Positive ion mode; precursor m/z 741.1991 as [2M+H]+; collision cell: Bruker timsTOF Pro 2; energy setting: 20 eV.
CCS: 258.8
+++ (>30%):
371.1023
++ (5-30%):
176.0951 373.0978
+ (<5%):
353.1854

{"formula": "C17H15ClN6O2", "name": "2-[(3-chlorophenyl)formamido]-N-[3-(1-methyl-1H-1,2,3,4-tetrazol-5-yl)phenyl]acetamide", "smiles": "Cn1nnnc1-c1cccc(NC(=O)CNC(=O)c2cccc(Cl)c2)c1"}
